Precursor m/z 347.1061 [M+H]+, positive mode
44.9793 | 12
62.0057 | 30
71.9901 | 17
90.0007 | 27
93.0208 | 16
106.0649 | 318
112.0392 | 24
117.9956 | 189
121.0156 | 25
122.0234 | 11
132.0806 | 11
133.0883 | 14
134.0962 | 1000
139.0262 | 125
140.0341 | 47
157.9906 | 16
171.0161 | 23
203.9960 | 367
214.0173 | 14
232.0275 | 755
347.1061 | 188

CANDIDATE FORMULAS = C17H18N2O4S (+0.3 ppm), C15H12F2N6O2 (-0.5 ppm), C9H20ClFN6O3S (-0.6 ppm), C22H15FO3 (-4.9 ppm); 49 CHNOPSFCl formulas within 5 ppm
FORMULA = C17H18N2O4S
FRAGMENTS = 134.0962 C9H12N+; 106.0649 C7H8N+
GROUPS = amide, sulfone, benzene ring, pyridine
SMILES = CCS(=O)(=O)c1c[nH]c(=O)c(C(=O)N2CCCc3ccccc32)c1
INSTRUMENT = Orbitrap ID-X
COLLISION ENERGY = stepped or merged NCE 20/30/60
